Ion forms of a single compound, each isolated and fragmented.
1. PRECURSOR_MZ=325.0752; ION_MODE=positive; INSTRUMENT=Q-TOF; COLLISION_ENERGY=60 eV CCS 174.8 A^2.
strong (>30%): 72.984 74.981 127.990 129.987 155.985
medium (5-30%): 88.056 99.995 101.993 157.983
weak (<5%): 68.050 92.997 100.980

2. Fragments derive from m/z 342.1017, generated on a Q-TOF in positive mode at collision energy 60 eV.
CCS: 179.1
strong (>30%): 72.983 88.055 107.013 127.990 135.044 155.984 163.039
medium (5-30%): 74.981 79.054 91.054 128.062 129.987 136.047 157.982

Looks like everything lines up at 341.0945 from 325.0752 as [M+H-NH3]+; 341.0944 from 342.1017 as [M+H]+ neutral.
FORMULA: C15H17ClFN3O3
FRAGMENTS: from the [M+H-NH3]+ precursor, 155.985 C6H3ClNO2+, 127.990 C5H3ClNO+, 99.995 C4H3ClN+, 88.056 C4H7FN+
SMILES: NC(=O)C1CC(F)CN1C(=O)c1cnc(OCC2CC2)c(Cl)c1
